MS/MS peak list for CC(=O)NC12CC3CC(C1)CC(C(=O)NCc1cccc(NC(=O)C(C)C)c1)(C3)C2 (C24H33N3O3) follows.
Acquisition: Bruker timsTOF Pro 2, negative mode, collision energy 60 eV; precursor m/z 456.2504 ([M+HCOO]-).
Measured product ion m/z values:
MAJOR (over 30%): 340.205 [C20H26N3O2-]	410.248 [C24H32N3O3-] | MODERATE (5 to 30%): 147.056 [C8H7N2O-]	162.092 [C10H12NO-]	235.145 [C13H19N2O2-]	298.193 [C18H24N3O-]	324.174 [C19H22N3O2-]	368.235 [C22H30N3O2-] | MINOR (up to 5%): 189.103 [C11H13N2O-]	217.097 [C12H13N2O2-]	325.172	394.214 [C23H28N3O3-]
